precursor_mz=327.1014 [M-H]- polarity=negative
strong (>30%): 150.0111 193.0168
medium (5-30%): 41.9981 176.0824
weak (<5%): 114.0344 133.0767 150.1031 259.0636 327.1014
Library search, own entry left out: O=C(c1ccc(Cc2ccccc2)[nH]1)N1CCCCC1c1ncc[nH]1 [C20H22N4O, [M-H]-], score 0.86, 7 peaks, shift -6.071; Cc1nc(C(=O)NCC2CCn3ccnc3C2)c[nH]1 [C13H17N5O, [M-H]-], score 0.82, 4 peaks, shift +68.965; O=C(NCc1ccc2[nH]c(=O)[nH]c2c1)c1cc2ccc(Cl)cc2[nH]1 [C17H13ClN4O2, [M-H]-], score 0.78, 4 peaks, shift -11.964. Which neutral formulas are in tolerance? C12H22F2N2O2S2 (-1.2 ppm), C17H17ClN4O (-1.3 ppm), C10H16F4N6S (-2.0 ppm), C14H23ClF2O2S (+3.5 ppm), C10H13F5N6O (+4.8 ppm); 34 CHNOPSFCl formulas within 5 ppm. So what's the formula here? C17H17ClN4O. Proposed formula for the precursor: C17H16ClN4O-. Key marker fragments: 41.9981 = cyanate. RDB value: 11. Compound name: 5-chloro-2-[2-(1H-imidazol-2-yl)piperidine-1-carbonyl]-1H-indole. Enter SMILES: O=C(c1cc2cc(Cl)ccc2[nH]1)N1CCCCC1c1ncc[nH]1. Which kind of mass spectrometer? Orbitrap ID-X. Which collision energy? 45% (normalized).
